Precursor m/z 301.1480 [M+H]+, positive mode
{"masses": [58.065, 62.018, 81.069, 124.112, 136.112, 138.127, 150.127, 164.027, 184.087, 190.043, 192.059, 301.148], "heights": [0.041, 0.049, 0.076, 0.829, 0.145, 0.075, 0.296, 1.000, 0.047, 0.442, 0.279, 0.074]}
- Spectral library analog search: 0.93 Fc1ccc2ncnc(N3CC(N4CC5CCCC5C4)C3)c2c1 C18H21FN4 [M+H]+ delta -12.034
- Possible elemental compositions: C16H20N4S (-0.5 ppm), C17H26Cl2 (-1.4 ppm), C13H21FN4OS (-4.3 ppm), C11H24O9 (-4.4 ppm); 16 CHNOPSFCl formulas within 5 ppm
- Top-ranked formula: C16H20N4S
- Identify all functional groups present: tertiary amine, pyridine, pyrrolidine, thiazole
- Annotation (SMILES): c1cc2sc(N3CC(N4CC5CCCC5C4)C3)nc2cn1
- What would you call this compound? 3-{octahydrocyclopenta[c]pyrrol-2-yl}-1-{[1,3]thiazolo[4,5-c]pyridin-2-yl}azetidine
- MS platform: Orbitrap ID-X
- Which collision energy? NCE 45
